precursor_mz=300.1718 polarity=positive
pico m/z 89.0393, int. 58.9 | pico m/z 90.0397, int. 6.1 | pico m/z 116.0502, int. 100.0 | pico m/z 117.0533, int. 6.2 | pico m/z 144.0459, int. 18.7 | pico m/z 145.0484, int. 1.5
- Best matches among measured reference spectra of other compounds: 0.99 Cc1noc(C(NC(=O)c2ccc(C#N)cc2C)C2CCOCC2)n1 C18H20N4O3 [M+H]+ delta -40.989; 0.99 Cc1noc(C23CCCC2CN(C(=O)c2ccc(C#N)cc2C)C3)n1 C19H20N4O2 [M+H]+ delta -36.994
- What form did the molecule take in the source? [M+H]+
- Which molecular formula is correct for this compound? C17H21N3O2
- Annotate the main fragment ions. 144.0459 C9H6NO+, 116.0502 C8H6N+, 89.0393 C7H5+
- Candidate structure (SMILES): Cc1cc(C#N)ccc1C(=O)N1CCC(N2CCOCC2)C1
- Which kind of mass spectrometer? Bruker timsTOF Pro 2
- Which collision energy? 60 eV
- Collision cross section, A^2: 172.7
